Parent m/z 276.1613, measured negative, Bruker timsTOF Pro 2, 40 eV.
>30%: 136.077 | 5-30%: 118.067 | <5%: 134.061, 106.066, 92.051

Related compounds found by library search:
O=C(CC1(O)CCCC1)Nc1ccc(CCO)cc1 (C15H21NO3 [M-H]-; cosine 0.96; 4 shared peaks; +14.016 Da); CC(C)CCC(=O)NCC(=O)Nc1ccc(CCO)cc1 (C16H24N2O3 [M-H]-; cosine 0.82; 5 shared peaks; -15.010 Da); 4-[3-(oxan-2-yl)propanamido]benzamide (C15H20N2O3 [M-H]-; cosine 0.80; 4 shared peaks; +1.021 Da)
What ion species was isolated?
[M-H]-
What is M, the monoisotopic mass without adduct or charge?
277.1678
Anyone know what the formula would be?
C16H23NO3
Identify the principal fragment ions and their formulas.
136.077 C8H10NO-; 134.061 C8H8NO-; 118.067 C8H8N-
Unsaturation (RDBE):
6
Inferred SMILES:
O=C(CC1(O)CCCCC1)Nc1ccc(CCO)cc1
